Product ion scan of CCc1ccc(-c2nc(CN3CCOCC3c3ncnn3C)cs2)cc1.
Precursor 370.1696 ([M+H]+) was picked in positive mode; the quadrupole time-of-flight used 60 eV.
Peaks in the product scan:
132.0813;100 202.0693;73 [C12H12NS+] 70.9953;50 204.0724;7 [C11H12N2S+] 117.0574;4 174.0371;4 [C10H8NS+] 141.0706;4 216.0844;4 [C13H14NS+]
